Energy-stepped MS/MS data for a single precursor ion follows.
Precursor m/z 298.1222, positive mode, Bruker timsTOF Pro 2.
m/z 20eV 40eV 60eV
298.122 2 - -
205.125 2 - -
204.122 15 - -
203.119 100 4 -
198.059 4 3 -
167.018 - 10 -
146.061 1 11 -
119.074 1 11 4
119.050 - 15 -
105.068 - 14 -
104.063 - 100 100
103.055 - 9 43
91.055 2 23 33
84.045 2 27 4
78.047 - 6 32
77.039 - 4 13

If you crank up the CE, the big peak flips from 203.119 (C12H15N2O+) to 104.063 (C8H8+).
How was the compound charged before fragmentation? [M+H]+
Q: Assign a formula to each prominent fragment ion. 203.119 C12H15N2O+; 146.061 C9H8NO+; 119.074 C8H9N+; 119.050 C8H7O+; 104.063 C8H8+; 103.055 C8H7+; 91.055 C7H7+; 84.045 C4H6NO+
Neutral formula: C13H19N3O3S
Library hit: N-({4-[(methylsulfamoyl)methyl]phenyl}methyl)azetidine-1-carboxamide
Deduced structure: CNS(=O)(=O)Cc1ccc(CNC(=O)N2CCC2)cc1
